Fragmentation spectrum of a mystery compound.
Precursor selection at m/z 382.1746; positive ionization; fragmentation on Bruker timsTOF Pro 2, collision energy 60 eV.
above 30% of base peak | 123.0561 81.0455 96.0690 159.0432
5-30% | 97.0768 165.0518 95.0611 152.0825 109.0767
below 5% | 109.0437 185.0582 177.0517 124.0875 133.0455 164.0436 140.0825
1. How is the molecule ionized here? [M+H]+
2. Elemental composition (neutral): C19H22F3N3O2
3. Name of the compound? 1,3-dimethyl-N-({4-[3-(trifluoromethyl)phenyl]oxan-4-yl}methyl)-1H-pyrazole-5-carboxamide
4. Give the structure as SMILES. c1c(C)nn(C)c1C(=O)NCC1(c2cccc(C(F)(F)F)c2)CCOCC1
